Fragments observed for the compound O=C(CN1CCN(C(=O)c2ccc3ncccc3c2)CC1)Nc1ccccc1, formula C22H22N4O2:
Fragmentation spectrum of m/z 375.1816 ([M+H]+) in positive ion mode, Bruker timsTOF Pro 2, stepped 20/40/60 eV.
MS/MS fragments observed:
99.092 12 C5H11N2+
128.050 32 C9H6N+
129.057 31 C9H7N+
130.065 23 C9H8N+
156.045 89 C10H6NO+
158.061 15 C10H8NO+
254.129 24 C15H16N3O+
375.183 100 C22H23N4O2+
